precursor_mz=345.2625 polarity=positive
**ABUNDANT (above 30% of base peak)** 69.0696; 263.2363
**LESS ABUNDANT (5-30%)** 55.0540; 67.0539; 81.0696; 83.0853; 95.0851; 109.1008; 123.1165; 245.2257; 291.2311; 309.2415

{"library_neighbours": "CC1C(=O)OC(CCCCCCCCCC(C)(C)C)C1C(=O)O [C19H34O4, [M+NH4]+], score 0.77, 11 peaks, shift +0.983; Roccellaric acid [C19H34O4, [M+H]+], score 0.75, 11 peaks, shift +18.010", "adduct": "[M+H]+", "candidate_formulas": "C20H37FOS (+0.9 ppm), C19H36O5 (-3.1 ppm), C15H32F4N4 (-3.2 ppm), C23H36S (+4.2 ppm), C15H32N6O3 (+4.7 ppm); 6 CHNOPSFCl formulas within 5 ppm", "formula": "C19H36O5", "precursor_ion": "C19H37O5+", "rdbe": "2", "class": "Fatty Acyls / Fatty acids and conjugates", "smiles": "CC(C)(CCCCCC(O)CCCCCC(C)(C)C(=O)O)C(=O)O", "name": "bempedoic acid", "instrument": "Orbitrap ID-X, MSn scans merged into one pseudo-MS2", "collision_energy": "NCE 20/30/40/60 merged"}
